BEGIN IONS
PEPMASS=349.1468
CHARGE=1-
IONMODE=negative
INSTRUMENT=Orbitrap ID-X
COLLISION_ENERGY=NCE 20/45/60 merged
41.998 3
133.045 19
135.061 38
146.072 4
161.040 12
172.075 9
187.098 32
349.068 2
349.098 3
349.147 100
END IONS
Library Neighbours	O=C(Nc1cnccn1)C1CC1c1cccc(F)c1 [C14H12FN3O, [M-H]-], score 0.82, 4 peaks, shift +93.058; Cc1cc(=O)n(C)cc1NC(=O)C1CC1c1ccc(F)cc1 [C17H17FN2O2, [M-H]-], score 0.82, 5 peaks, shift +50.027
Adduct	[M-H]-
Formula	C20H19FN4O
Fragments	187.098 C10H11N4-; 135.061 C9H8F-; 133.045 C9H6F-
Groups	amide, benzene ring, pyridine, pyrazole, aryl fluoride
Smiles	C(=O)(Nc1ccc(-n2nc(C)cc2C)nc1)C1CC1c1ccc(F)cc1
